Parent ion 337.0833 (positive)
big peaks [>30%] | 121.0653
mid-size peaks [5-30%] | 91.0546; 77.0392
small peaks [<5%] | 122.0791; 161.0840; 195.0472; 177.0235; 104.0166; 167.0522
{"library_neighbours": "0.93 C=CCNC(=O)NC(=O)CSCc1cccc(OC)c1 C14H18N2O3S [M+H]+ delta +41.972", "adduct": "[M+H]+", "formula": "C13H15F3N2O3S", "precursor_ion": "C13H16F3N2O3S+", "fragments": "121.0653 C8H9O+; 91.0546 C7H7+", "smiles": "COc1cccc(CSCC(=O)NC(=O)NCC(F)(F)F)c1", "instrument": "Bruker timsTOF Pro 2", "collision_energy": "40 eV", "ccs": "161.3"}
